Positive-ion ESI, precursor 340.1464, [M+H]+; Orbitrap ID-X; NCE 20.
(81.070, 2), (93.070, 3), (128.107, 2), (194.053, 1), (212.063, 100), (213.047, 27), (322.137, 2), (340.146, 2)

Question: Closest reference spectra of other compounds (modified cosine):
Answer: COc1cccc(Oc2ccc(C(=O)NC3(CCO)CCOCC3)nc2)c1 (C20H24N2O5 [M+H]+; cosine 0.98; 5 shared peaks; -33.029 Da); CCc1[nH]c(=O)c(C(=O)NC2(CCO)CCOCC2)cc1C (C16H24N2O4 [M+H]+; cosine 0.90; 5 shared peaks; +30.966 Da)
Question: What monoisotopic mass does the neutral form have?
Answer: 339.1394
Question: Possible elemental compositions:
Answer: C14H21F4N3S (-0.3 ppm), C12H18FN9S (+0.4 ppm), C16H19F2N3O3 (-1.0 ppm); 28 CHNOPSFCl formulas within 5 ppm
Question: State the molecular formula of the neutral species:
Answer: C16H19F2N3O3
Question: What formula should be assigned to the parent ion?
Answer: C16H20F2N3O3+
Question: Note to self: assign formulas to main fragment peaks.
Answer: 212.063 C9H8F2N3O+
Question: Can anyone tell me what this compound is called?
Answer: 2-(difluoromethyl)-N-[4-(2-hydroxyethyl)oxan-4-yl]-1H-1,3-benzodiazole-4-carboxamide
Question: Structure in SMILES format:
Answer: O=C(NC1(CCO)CCOCC1)c1cccc2[nH]c(C(F)F)nc12
